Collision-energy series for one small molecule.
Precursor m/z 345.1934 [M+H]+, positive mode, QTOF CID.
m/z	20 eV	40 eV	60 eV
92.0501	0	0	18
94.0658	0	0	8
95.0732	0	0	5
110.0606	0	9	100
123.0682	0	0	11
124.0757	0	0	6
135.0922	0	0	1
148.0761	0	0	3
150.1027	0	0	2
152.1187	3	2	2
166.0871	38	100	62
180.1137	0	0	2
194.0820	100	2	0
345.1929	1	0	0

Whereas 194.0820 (C10H12NO3+) is the most intense fragment under gentle conditions, 110.0606 (C6H8NO+) prevails under harsh ones.
Top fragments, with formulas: 194.0820 C10H12NO3+, 166.0871 C9H12NO2+, 110.0606 C6H8NO+, 92.0501 C6H6N+. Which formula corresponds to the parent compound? C18H24N4O3. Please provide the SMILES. OC(C)(Cn1ccc(C)cc1=O)C(=O)N1CCC(c2ccn[nH]2)CC1.
